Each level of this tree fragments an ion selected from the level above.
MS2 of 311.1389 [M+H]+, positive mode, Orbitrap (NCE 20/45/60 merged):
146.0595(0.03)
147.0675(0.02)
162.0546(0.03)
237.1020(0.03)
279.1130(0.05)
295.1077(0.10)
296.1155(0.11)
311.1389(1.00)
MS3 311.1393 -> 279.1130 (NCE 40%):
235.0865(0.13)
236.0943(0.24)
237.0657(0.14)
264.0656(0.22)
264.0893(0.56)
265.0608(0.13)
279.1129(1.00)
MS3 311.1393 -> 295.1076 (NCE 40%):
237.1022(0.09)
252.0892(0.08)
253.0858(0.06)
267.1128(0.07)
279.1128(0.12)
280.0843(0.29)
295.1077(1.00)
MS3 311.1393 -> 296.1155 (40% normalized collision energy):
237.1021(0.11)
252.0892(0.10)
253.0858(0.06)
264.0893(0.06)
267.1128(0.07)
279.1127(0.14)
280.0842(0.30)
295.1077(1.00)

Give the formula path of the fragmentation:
C18H19N2O3+ -(CH4O)-> C17H15N2O2+
C18H19N2O3+ -(CH4)-> C17H15N2O3+
C18H19N2O3+ -(CH3)-> C17H16N2O3+
- Write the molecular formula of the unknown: C18H18N2O3
- Inferred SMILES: COc1ccc(-c2n[nH]c(C)c2-c2ccccc2OC)c(O)c1
